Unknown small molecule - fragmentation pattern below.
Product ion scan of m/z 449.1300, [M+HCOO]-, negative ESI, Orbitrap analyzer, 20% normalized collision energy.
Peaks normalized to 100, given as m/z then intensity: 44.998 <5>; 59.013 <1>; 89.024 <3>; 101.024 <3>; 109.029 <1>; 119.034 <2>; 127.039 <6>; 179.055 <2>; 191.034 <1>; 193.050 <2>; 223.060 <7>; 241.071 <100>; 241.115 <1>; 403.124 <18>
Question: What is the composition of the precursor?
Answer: C18H25O13-
Question: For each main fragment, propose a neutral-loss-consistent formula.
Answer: 403.124 C17H23O11-, 241.071 C11H13O6-, 223.060 C11H11O5-
Question: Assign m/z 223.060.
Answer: C11H11O5-
Question: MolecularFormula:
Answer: C17H24O11
Question: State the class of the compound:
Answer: Terpene glycosides
Question: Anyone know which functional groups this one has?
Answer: ester; alcohol; methoxy; glycoside
Question: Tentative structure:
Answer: COC(=O)C1=COC(OC2OC(CO)C(O)C(O)C2O)C2C1C=CC2(O)CO
Question: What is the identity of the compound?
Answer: Gardenoside
